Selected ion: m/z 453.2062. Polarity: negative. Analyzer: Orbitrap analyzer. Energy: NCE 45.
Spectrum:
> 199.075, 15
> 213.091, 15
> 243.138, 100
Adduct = [M-H]-
Formula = C30H30O4
Fragments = 243.138 C16H19O2-, 213.091 C14H13O2-, 199.075 C13H11O2-
Class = Benzenoids > Benzene and substituted derivatives > Biphenyls and derivatives
Smiles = Cc1c(OCc2cccc(-c3ccc(C(=O)O)cc3)c2)cc2c(c1C)C(=O)C(C1CCCC1)C2
Name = Biphenylindanone A
